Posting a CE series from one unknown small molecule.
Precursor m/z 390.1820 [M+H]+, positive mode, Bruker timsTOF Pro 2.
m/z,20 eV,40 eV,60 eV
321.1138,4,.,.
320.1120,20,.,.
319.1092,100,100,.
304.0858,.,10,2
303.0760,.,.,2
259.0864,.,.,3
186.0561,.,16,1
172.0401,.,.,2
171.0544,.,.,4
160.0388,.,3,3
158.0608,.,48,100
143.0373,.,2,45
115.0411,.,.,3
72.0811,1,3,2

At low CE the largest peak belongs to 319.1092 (C19H15N2O3+); by high CE, 158.0608 (C10H8NO+) is largest.
1. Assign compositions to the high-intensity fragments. 319.1092 C19H15N2O3+; 186.0561 C11H8NO2+; 158.0608 C10H8NO+; 143.0373 C9H5NO+
2. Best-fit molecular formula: C23H23N3O3
3. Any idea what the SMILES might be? COc1nc(C(=O)Nc2cccc(C)c2C(=O)N2CCCC2)cc2ccccc12
